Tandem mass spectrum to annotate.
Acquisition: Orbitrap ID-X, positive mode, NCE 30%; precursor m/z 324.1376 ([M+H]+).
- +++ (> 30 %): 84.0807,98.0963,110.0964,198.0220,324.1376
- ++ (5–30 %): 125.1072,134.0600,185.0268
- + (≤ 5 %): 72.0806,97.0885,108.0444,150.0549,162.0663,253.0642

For [M+H]+ the neutral molecule weighs 324.1376 - 1.0073 = 323.1303.
My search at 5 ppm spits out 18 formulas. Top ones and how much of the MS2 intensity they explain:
C15H21N3O3S -0.1 ppm, 100%
C13H23F2N3S2 +0.5 ppm, 95%
C13H15F2N7O -0.9 ppm, 99%
C12H22FN3O4S -3.7 ppm, 69%
C13H15F2N7O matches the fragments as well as C15H21N3O3S; still, the formula is C15H21N3O3S (-0.1 ppm, RDBE 7).
Working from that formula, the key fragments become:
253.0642 C11H13N2O3S+, loss of pyrrolidine (C4H9N)
198.0220 C8H8NO3S+, loss of C7H14N2
134.0600 C8H8NO+, loss of C7H14N2O2S
125.1072 C7H13N2+, loss of C8H9NO3S
110.0964 C7H12N+, loss of C8H10N2O3S
98.0963 C6H12N+, loss of C9H10N2O3S
97.0885 C6H11N+, loss of C9H11N2O3S
84.0807 C5H10N+, loss of C10H12N2O3S
Give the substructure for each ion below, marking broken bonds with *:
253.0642 *C1CN(S(=O)(=O)c2ccc(NC(C)=O)cc2)C1
198.0220 *S(=O)(=O)c1ccc(NC(C)=O)cc1
134.0600 *c1ccc(NC(C)=O)cc1
125.1072 *N1CC(N2CCCC2)C1
The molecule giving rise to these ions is CC(=O)Nc1ccc(S(=O)(=O)N2CC(N3CCCC3)C2)cc1 (C15H21N3O3S).
